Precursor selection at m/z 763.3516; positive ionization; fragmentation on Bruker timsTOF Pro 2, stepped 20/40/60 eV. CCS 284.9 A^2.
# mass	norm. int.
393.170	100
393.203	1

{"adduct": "[2M+Na]+", "formula": "C20H23FN4O2"}
